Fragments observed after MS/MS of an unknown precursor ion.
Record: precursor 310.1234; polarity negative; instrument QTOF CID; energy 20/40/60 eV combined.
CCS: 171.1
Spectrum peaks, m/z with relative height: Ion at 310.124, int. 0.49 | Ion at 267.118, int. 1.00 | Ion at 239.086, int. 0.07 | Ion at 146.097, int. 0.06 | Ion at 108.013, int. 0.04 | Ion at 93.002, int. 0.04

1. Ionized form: [M-H]-
2. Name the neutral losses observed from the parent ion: CHNO (isocyanic acid) to 267.118
3. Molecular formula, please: C14H21N3O3S
4. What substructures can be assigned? amide, tertiary amine, sulfonamide, benzene ring
5. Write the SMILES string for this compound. CCS(=O)(=O)NCCN1CCc2ccccc2C1C(N)=O
6. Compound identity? 2-(2-ethanesulfonamidoethyl)-1,2,3,4-tetrahydroisoquinoline-1-carboxamide
